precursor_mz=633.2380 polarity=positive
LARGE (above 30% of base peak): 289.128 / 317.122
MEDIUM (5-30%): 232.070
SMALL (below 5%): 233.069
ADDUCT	[2M+H]+
NEUTRAL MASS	316.1147
FORMULA	C13H15F3N4O2
INSTRUMENT	Bruker timsTOF Pro 2
COLLISION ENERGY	40 eV
CCS	231.8
